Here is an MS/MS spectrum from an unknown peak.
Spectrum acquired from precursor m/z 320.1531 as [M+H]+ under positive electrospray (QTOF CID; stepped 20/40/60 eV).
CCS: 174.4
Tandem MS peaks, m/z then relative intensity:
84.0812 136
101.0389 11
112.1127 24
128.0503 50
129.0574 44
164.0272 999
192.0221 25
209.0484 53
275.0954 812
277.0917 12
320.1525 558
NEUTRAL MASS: 319.1451
FRAGMENTS: 275.0954 C15H16ClN2O+; 209.0484 C10H10ClN2O+; 164.0272 C9H7ClN+; 128.0503 C9H6N+; 84.0812 C5H10N+
FORMULA: C17H22ClN3O
RDBE: 8
SMILES: CN(C)C1CCCC1NC(=O)Cc1c[nH]c2ccc(Cl)cc12
